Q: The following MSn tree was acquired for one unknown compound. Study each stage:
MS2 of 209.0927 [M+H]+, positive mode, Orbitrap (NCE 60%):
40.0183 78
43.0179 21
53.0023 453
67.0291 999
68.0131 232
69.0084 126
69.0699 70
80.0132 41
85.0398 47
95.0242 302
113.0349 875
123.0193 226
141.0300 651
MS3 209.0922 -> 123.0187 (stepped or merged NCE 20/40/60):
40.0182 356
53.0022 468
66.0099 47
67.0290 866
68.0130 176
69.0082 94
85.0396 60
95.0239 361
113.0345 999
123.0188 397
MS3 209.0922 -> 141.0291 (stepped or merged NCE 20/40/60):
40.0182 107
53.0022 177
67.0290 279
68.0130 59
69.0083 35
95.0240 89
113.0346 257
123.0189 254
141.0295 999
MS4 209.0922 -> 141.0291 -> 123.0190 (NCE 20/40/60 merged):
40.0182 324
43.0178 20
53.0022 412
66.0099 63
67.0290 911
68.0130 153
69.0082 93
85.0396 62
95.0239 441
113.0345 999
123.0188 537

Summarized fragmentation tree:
C10H13N2O3+ -(C5H10O)-> C5H3N2O2+
C10H13N2O3+ -(C5H8)-> C5H5N2O3+ -(H2O)-> C5H3N2O2+
formula	C10H12N2O3
smiles	O=C(O)c1ccc(OC2CCCC2)nn1
name	6-(Cyclopentyloxy)pyridazine-3-carboxylic acid
